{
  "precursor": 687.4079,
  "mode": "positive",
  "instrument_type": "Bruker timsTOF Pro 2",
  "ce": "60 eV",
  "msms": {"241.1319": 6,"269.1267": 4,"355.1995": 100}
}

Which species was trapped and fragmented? [2M+Na]+. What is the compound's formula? C19H28N2O3. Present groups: amide; alcohol; benzene ring; piperidine. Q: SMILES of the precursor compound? CCCC(C)(O)C(=O)NC1CCN(C(=O)c2ccc(C)cc2)CC1.
